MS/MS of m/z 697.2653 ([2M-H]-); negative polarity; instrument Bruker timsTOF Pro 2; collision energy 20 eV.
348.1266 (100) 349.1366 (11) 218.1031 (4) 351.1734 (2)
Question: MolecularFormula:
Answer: C16H17F2N5O2
